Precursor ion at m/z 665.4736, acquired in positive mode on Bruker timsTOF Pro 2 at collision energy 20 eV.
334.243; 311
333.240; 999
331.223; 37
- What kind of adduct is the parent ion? [2M+H]+
- Candidate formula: C17H28N6O
